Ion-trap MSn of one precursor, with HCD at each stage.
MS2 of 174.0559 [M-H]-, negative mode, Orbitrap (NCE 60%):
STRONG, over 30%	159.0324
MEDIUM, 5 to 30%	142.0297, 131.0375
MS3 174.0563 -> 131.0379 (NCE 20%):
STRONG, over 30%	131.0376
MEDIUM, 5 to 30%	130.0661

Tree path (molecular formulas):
C10H8NO2- -(C2H3O)-> C8H5NO-
Question: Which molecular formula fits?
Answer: C10H9NO2
Question: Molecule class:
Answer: Organoheterocyclic compounds > Isoquinolines and derivatives > Isoquinolones and derivatives
Question: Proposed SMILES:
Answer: COc1c[nH]c(=O)c2ccccc12
Question: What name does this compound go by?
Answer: 4-methoxy-2h-isoquinolin-1-one
